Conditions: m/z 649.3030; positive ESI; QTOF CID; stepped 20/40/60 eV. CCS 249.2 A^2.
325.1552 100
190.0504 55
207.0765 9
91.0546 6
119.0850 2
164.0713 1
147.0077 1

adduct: [2M+H]+
neutral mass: 324.1474
formula: C19H20N2O3
fragments: 325.1552 C19H21N2O3+, 207.0765 C10H11N2O3+, 190.0504 C10H8NO3+
diagnostic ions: 91.0546 = benzyl/tropylium
groups: amide, lactam, benzene ring
smiles: CC(CNC(=O)c1ccc2c(c1)C(=O)NCCO2)c1ccccc1
name: 5-oxo-N-(2-phenylpropyl)-2,3,4,5-tetrahydro-1,4-benzoxazepine-7-carboxamide
